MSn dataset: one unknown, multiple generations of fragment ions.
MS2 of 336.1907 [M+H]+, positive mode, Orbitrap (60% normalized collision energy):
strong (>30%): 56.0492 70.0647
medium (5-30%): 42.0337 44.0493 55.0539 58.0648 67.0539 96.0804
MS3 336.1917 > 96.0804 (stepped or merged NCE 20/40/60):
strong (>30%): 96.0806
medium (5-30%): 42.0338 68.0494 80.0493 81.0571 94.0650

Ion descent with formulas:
C17H26N3O4+ -(C11H16N2O4)-> C6H10N+
Formula	C17H25N3O4
Smiles	COc1cc(NC(=O)NC2CN(C3CCOCC3)C2)cc(OC)c1
